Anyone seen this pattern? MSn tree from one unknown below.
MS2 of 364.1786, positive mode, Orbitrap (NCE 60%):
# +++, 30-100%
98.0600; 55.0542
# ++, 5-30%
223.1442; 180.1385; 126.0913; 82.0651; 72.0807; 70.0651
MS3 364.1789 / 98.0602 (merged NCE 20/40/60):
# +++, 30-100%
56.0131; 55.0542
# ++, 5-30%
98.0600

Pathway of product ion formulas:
C19H27ClN3O2+, minus C14H19ClN2O gives C5H8NO+
1. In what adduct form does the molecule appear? [M+H]+
2. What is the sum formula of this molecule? C19H26ClN3O2
3. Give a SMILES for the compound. Cc1ccc(Cl)cc1NC(=O)N1CCC(CC(=O)N2CCCC2)CC1
4. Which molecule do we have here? N-(5-CHLORO-2-METHYLPHENYL)-4-[2-OXO-2-(PYRROLIDIN-1-YL)ETHYL]PIPERIDINE-1-CARBOXAMIDE
